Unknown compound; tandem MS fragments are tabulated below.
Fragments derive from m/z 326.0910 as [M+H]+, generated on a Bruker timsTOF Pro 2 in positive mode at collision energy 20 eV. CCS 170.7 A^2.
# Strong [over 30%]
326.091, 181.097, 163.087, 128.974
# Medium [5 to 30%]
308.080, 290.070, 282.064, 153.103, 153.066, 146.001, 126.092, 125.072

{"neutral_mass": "325.0829", "formula": "C14H16ClN3O4", "rdbe": "8", "groups": "amide, furan, pyrazole, aryl chloride", "smiles": "CCn1cc(OC2COCC2NC(=O)c2ccoc2Cl)cn1"}
